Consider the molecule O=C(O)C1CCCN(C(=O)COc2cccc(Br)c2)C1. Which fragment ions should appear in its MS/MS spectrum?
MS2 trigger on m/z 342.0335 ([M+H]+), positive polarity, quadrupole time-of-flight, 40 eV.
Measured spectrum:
{"mz": [84.081, 94.065, 96.081, 124.076, 126.092, 128.071, 142.087, 152.071, 154.950, 184.960], "abundance": [32, 77, 15, 21, 38, 40, 30, 100, 27, 45], "label": ["C5H10N+", "C6H8N+", "C6H10N+", "C7H10NO+", "C7H12NO+", "C6H10NO2+", "C7H12NO2+", "C8H10NO2+", "C6H4Br+", "C7H6BrO+"]}
Ion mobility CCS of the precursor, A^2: 171.2
